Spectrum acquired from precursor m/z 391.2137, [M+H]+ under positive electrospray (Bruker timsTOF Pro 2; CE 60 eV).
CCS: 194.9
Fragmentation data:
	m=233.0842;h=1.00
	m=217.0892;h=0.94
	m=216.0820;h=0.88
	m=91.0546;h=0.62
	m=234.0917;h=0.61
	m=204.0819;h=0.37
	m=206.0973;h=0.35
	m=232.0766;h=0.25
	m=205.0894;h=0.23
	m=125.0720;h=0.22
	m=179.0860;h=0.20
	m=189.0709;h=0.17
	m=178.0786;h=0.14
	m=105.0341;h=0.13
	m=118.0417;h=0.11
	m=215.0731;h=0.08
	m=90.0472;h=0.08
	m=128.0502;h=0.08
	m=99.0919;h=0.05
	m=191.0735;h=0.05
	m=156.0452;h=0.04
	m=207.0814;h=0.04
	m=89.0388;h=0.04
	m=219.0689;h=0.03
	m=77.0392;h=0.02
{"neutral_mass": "390.2056", "precursor_ion": "C23H27N4O2+", "fragments": "233.0842 C14H9N4+, 217.0892 C16H11N+, 216.0820 C16H10N+", "diagnostic_ions": "91.0546 = benzyl/tropylium", "formula": "C23H26N4O2", "rdbe": "13", "groups": "amide, tertiary amine, benzene ring, indole, piperazine", "smiles": "c1ccc2c(c1)cc(C(=O)N1CCN(CC(=O)NC)CC1)n2Cc1ccccc1"}
